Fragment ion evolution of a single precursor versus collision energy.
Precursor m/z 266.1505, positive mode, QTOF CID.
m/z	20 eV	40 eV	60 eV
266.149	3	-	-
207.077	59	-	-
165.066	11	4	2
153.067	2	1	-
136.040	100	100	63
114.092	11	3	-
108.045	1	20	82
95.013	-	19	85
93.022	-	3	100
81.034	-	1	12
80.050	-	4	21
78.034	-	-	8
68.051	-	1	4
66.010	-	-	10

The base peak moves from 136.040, C7H6NO2+, at the lowest energy to 93.022, C5H3NO+, at the highest.
So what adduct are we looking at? [M+H]+
Annotate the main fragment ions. 207.077 C10H11N2O3+, 165.066 C8H9N2O2+, 136.040 C7H6NO2+, 114.092 C6H12NO+, 108.045 C6H6NO+, 93.022 C5H3NO+, 81.034 C5H5O+, 80.050 C5H6N+
What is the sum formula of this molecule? C13H19N3O3
Record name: 3-[(6-methoxypyridin-3-yl)formamido]-N-propylpropanamide
Annotated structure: CCCNC(=O)CCNC(=O)c1ccc(OC)nc1
